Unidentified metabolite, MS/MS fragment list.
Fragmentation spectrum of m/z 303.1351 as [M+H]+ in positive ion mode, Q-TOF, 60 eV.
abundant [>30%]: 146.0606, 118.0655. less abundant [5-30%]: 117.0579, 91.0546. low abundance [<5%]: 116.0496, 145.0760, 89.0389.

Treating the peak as [M+H]+ leaves a neutral of 303.1351 - 1.0073 = 302.1278 Da.
Mass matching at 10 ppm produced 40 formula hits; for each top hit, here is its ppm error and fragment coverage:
C17H14N6 -0.6 ppm, 100%
C16H18N2O4 +3.9 ppm, 100%
C16H19ClN4 -6.6 ppm, 100%
Same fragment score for C16H18N2O4 and C17H14N6; reported formula C16H18N2O4 (error +3.9 ppm, RDBE 9).
Candidate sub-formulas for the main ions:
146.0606 C9H8NO+, loss of C7H11NO3
118.0655 C8H8N+, loss of C8H11NO4
117.0579 C8H7N+, loss of C8H12NO4
91.0546 C7H7+, loss of C9H12N2O4; benzyl/tropylium
Structural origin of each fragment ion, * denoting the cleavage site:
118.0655 *c1ccc2c(c1)CCN2*
117.0579 *c1ccc2c(c1)CCN2*
Identity: (1s,3s)-3-(1-acetyl-2,3-dihydro-1H-indole-5-amido)cyclobutane-1-carboxylic acid, C16H18N2O4, structure CC(=O)N1CCc2cc(C(=O)NC3CC(C(=O)O)C3)ccc21.
Stereo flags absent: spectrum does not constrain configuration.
